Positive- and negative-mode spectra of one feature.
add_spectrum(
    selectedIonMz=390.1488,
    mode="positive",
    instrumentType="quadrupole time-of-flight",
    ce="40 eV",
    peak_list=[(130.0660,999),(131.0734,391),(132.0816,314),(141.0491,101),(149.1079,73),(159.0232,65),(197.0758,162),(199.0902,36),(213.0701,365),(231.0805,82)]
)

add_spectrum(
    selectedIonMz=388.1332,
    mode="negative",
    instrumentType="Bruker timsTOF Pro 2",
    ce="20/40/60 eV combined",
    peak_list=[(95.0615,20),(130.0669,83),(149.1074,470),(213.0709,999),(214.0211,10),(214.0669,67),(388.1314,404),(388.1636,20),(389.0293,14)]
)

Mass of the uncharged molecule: 389.1415 from 390.1488 as [M+H]+, 389.1405 from 388.1332 as [M-H]-.
{"formula": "C19H23N3O4S", "fragments": "from the [M-H]- precursor, 149.1074 C9H13N2-, 130.0669 C9H8N-", "smiles": "CCc1nc(S(=O)(=O)N2Cc3ccccc3CC2C(=O)O)cn1CC1CC1"}
